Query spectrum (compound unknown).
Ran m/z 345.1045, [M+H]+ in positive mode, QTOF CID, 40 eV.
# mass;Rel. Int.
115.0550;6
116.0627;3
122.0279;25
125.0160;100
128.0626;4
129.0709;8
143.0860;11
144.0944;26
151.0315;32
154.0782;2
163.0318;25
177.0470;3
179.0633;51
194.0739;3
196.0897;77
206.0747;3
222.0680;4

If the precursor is [M+H]+, then M = 345.1045 - 1.0073 = 344.0972 Da.
Accurate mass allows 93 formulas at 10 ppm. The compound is C15H21ClN2O3S (+3.1 ppm, 6 rings plus double bonds).
What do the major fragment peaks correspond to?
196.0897 C11H15ClN+, loss of C4H7NO3S
151.0315 C9H8Cl+, loss of C6H14N2O3S
144.0944 C11H12+, loss of C4H10ClN2O3S
143.0860 C11H11+, loss of C4H11ClN2O3S
129.0709 C10H9+, loss of C5H13ClN2O3S
125.0160 C7H6Cl+, loss of C8H16N2O3S; chlorobenzyl
122.0279 C3H8NO2S+, loss of C12H14ClNO
Final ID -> C1CCCN(C(=O)CNS(=O)(=O)CC)C1c1cccc(Cl)c1 | C15H21ClN2O3S
